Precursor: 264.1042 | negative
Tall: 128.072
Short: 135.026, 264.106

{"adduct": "[M-H]-", "candidate_formulas": "C14H16FNO3 (+0.2 ppm), C11H17F2NO4 (-4.1 ppm), C9H20ClN5S (-5.0 ppm), C7H13F2N7O2 (+6.0 ppm), C12H13F2N5 (-9.1 ppm); 17 CHNOPSFCl formulas within 10 ppm", "formula": "C14H16FNO3", "precursor_ion": "C14H15FNO3-", "rdbe": "7", "name": "1-[2-(4-fluorophenyl)acetyl]piperidine-2-carboxylic acid", "smiles": "O=C(O)C1CCCCN1C(=O)Cc1ccc(F)cc1", "instrument": "Bruker timsTOF Pro 2", "collision_energy": "20/40/60 eV combined", "ccs": "162.6"}
